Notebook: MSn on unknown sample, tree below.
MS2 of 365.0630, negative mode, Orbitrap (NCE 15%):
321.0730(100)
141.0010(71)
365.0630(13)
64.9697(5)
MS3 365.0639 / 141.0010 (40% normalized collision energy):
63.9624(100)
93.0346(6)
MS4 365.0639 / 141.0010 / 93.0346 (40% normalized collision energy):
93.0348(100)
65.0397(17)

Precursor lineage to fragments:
C16H17N2O4S2-, minus C10H12N2O2S gives C6H5O2S-, minus OS gives C6H5O-
Q: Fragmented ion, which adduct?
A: [M-H]-
Q: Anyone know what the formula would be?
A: C16H18N2O4S2
Q: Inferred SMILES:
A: O=C(O)c1sccc1CN1CCN(S(=O)(=O)c2ccccc2)CC1
